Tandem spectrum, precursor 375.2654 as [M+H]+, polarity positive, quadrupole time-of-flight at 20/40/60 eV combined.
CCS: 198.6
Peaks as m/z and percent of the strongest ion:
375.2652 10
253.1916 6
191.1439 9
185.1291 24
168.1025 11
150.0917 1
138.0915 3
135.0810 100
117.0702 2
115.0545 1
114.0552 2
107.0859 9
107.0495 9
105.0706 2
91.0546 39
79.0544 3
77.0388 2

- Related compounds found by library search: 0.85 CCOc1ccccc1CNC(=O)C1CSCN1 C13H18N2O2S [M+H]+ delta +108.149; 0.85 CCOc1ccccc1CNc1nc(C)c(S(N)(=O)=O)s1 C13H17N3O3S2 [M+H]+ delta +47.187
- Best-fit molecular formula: C22H34N2O3
- Which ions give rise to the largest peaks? 253.1916 C14H25N2O2+; 191.1439 C13H19O+; 185.1291 C9H17N2O2+; 168.1025 C9H14NO2+; 135.0810 C9H11O+; 107.0859 C8H11+; 107.0495 C7H7O+; 91.0546 C7H7+
- The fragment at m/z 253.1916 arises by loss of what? C8H10O
- Can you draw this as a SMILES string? CCOc1ccccc1C(CC(C)C)NC(=O)N1CCC2(CCCOC2)C1
